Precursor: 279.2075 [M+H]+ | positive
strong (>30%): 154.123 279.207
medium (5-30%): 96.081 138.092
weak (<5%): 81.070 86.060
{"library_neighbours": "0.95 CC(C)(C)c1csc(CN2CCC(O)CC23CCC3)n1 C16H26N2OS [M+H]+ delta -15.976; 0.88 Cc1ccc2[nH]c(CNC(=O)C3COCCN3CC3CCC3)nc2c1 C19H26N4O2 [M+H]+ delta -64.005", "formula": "C16H26N2O2", "precursor_ion": "C16H27N2O2+", "fragments": "154.123 C9H16NO+, 138.092 C8H12NO+, 96.081 C6H10N+", "smiles": "CC(C)(C)c1cnc(CN2CCOC3CCCCC32)o1", "instrument": "Bruker timsTOF Pro 2", "collision_energy": "stepped 20/40/60 eV", "ccs": "172.3"}
